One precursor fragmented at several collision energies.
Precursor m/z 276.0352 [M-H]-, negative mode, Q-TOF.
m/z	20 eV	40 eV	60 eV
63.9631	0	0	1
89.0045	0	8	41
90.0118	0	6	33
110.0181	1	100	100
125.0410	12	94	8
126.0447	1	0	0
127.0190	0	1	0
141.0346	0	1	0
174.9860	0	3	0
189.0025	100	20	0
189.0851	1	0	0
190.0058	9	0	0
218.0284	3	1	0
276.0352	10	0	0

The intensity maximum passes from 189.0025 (C7H6FO3S-) at low energy to 110.0181 (C6H3FO-) at high energy.
Question: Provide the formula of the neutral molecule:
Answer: C10H12FNO5S
Question: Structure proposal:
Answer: O=C(O)CN(C)S(=O)(=O)c1ccc(F)c(OC)c1
